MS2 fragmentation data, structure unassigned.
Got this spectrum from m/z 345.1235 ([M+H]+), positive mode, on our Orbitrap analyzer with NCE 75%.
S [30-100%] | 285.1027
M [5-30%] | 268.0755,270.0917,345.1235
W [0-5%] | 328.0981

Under [M+H]+, neutral M equals 345.1235 - 1.0073 = 344.1162 Da.
Candidates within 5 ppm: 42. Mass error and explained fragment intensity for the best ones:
C12H18FN6O3P +0.1 ppm, 100%
C21H16N2O3 +0.4 ppm, 100%
C13H18ClFN6O2 -0.5 ppm, 100%
C13H17F5N2O3 +0.8 ppm, 100%
C11H14F2N8O3 +1.5 ppm, 98%
Rather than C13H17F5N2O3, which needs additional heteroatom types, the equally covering C21H16N2O3 is selected (+0.4 ppm, RDBE 15).
Fragment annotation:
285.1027 C19H13N2O+, loss of C2H4O2
270.0917 C19H12NO+, loss of C2H5NO2
268.0755 C19H10NO+, loss of C2H7NO2
Bond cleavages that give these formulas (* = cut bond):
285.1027 *c1ccccc1-c1c2ccc(=N)cc-2oc2cc(N)ccc12
270.0917 *c1ccc2c(-c3ccccc3*)c3ccc(=N)cc-3oc2c1
268.0755 *c1ccc2c(-c3ccccc3*)c3ccc(=N)cc-3oc2c1
Which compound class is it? Organoheterocyclic compounds > Benzopyrans > 1-benzopyrans
The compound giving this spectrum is Rhodamine 123 free base, C21H16N2O3, SMILES COC(=O)c1ccccc1-c1c2ccc(=N)cc-2oc2cc(N)ccc12.
